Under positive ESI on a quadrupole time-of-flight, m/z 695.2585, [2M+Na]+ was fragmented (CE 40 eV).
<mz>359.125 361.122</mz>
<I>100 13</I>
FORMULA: C16H21ClN4O2
